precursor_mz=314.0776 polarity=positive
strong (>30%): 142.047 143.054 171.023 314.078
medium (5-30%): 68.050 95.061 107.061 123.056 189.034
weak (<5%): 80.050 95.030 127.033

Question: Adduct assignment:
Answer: [M+H]+
Question: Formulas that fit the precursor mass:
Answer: C13H13F2N3O2S (+2.1 ppm), C16H7N7O (-2.8 ppm), C15H14ClF2NO2 (+7.1 ppm), C7H14Cl2FN9 (-9.6 ppm); 58 CHNOPSFCl formulas within 10 ppm
Question: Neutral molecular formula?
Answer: C13H13F2N3O2S
Question: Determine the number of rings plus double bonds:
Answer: 8
Question: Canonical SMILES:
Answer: CN(c1cc(F)ccc1F)S(=O)(=O)c1cnc2n1CCC2
Question: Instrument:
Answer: Bruker timsTOF Pro 2
Question: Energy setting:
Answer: 20/40/60 eV combined
Question: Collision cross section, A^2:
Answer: 166.4
